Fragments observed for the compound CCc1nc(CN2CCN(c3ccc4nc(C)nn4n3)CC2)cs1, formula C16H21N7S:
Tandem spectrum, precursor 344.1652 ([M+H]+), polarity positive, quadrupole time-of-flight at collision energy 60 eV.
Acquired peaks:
216.113/0.02 C10H12N6+; 201.089/0.03 C9H9N6+; 176.093/0.04 C8H10N5+; 162.079/0.08 C7H8N5+; 135.067/0.17 C6H7N4+; 128.053/0.02 C6H10NS+; 126.038/1.00 C6H8NS+; 114.039/0.02 C5H8NS+; 83.061/0.03 C4H7N2+; 70.996/0.94
CCS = 188.1
